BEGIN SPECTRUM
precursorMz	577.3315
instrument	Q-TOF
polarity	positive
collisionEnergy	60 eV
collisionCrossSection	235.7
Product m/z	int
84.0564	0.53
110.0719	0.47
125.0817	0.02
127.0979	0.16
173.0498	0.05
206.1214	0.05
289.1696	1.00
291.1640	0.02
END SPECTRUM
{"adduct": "[2M+H]+", "formula": "C12H24N4O2S", "fragments": "289.1696 C12H25N4O2S+; 110.0719 C5H8N3+; 84.0564 C3H6N3+", "rdbe": "3", "smiles": "Cn1cnnc1C(C)NS(=O)(=O)CC(C)C(C)(C)C"}
